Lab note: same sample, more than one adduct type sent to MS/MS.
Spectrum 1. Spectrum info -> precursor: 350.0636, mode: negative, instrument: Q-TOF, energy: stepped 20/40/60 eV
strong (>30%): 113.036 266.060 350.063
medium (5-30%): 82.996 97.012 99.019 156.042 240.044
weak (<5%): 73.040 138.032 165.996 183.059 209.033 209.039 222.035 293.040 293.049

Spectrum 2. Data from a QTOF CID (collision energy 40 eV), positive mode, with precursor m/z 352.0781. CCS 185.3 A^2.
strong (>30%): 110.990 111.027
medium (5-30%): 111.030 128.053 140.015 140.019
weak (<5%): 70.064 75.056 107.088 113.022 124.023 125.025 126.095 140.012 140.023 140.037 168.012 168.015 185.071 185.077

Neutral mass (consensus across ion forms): 351.0709 from 350.0636 as [M-H]-, 351.0708 from 352.0781 as [M+H]+
FORMULA	C15H17N3O3S2
FRAGMENTS	from the [M+H]+ precursor, 128.053 C6H10NS+, 111.027 C6H7S+, 110.990 C5H3OS+, 75.056 C2H7N2O+
SMILES	O=C(CNC(=O)CNC(=O)c1cccs1)NCCc1cccs1
